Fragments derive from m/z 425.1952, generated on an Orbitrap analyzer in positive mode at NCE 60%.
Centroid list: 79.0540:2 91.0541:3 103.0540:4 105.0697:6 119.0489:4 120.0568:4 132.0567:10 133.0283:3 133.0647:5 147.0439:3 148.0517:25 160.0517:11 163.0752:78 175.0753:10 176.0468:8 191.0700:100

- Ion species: [M+H]+
- Assign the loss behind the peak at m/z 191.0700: C14H18O3
- Which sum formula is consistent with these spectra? C25H28O6
- Substructures: ketone; methoxy; benzene ring
- Molecule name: FLLL31
- Proposed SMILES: C(C)(C)(C(=O)C=Cc1ccc(OC)c(OC)c1)C(=O)C=Cc1ccc(OC)c(OC)c1
